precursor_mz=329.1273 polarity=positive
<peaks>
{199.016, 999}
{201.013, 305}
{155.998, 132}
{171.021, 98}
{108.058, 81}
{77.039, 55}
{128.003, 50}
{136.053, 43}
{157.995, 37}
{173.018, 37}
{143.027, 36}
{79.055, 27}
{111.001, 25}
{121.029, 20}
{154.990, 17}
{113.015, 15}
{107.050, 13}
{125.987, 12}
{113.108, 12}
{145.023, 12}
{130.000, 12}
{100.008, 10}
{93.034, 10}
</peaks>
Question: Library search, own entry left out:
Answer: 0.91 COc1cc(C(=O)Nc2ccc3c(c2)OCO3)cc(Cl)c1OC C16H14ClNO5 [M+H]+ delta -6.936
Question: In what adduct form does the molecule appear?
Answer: [M+H]+
Question: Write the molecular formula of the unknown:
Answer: C15H21ClN2O4
Question: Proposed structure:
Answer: COc1cc(C(=O)N2CCN(CCO)CC2)cc(Cl)c1OC
Question: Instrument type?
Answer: Bruker timsTOF Pro 2
Question: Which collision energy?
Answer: 40 eV
Question: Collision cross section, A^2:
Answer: 185.0
